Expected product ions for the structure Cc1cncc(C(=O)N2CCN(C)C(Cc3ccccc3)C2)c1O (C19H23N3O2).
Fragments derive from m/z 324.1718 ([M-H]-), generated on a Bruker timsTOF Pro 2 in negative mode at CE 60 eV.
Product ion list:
+++ (above 30% of base peak): 107.038, 218.094 | ++ (5-30%): 121.053, 135.033, 151.051, 177.067, 200.083 | + (below 5%): 133.041, 134.060, 136.040, 147.056, 163.051, 165.066, 173.072, 174.067, 189.054, 232.109
CCS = 180.4
